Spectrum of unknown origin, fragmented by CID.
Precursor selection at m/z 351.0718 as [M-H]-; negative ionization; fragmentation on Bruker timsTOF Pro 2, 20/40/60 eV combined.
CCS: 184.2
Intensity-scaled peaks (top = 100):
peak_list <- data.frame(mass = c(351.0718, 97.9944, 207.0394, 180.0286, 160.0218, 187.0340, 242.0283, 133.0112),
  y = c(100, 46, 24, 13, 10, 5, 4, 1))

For [M-H]- the neutral molecule weighs 351.0718 + 1.0073 = 352.0791.
Elemental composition C18H13FN4OS (-0.9 ppm, RDBE 14), picked from 126 formulas within 10 ppm.
Consistent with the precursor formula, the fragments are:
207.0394 C10H8FN2S-, loss of C8H4N2O
187.0340 C10H7N2S-, loss of C8H5FN2O
97.9944 C3H2N2S-, loss of C15H10FN2O
Note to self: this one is [nH]1cc(C(=O)N=c2sccn2Cc2ccccc2F)c2cccnc12, C18H13FN4OS.
